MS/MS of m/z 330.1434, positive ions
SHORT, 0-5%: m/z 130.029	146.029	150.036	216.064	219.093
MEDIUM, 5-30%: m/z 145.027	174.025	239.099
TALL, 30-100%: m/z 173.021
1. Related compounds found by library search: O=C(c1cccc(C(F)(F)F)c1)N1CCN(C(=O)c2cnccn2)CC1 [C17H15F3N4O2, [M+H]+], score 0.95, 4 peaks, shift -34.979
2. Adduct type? [M+H]+
3. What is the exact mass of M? 329.1351
4. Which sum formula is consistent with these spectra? C15H18F3N3O2
5. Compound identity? N-ethyl-4-[2-(trifluoromethyl)benzoyl]piperazine-1-carboxamide
6. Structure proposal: CCNC(=O)N1CCN(C(=O)c2ccccc2C(F)(F)F)CC1
7. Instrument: Bruker timsTOF Pro 2
8. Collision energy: 40 eV
